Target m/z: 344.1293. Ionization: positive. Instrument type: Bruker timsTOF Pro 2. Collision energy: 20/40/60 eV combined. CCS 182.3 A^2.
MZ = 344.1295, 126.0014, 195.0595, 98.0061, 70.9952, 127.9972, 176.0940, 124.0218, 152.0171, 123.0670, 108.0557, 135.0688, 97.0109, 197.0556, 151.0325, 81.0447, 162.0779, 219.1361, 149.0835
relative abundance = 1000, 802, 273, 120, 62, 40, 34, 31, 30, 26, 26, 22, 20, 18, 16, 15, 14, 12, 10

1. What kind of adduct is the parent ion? [M+H]+
2. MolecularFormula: C15H17N7OS
3. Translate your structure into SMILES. Cc1nc2cncc(N3CCN(C(=O)c4scnc4C)CC3)n2n1
